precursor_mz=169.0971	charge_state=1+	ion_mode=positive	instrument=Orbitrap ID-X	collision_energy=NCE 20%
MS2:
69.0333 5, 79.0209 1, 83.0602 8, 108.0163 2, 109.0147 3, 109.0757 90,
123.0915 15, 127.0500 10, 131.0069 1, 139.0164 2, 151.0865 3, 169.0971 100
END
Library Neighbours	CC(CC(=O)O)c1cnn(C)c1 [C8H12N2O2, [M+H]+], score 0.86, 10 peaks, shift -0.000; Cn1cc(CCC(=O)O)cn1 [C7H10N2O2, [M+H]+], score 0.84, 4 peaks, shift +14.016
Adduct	[M+H]+
Candidate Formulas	C8H12N2O2 (-0.3 ppm)
Formula	C8H12N2O2
Precursor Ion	C8H13N2O2+
Fragments	151.0865 C8H11N2O+; 123.0915 C7H11N2+; 109.0757 C6H9N2+; 83.0602 C4H7N2+
Smiles	Cc1n[nH]c(C)c1CCC(=O)O
